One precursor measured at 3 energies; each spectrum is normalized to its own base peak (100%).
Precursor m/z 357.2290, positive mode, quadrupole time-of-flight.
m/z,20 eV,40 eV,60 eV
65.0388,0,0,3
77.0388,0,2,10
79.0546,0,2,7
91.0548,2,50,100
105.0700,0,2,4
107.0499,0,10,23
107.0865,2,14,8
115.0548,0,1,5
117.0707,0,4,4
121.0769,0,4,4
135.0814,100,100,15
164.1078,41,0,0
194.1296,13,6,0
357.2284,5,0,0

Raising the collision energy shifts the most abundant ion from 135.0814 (C9H11O+) to 91.0548 (C7H7+).
{"adduct": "[M+H]+", "fragments": "194.1296 C10H16N3O+, 164.1078 C10H14NO+, 135.0814 C9H11O+, 107.0865 C8H11+, 107.0499 C7H7O+, 91.0548 C7H7+, 77.0388 C6H5+", "formula": "C20H28N4O2", "name": "(5R,6S)-5-({[(2-ethoxyphenyl)methyl]amino}methyl)-1-methyl-6-(1-methyl-1H-pyrazol-4-yl)piperidin-2-one", "smiles": "CCOc1ccccc1CNCC1CCC(=O)N(C)C1c1cnn(C)c1"}
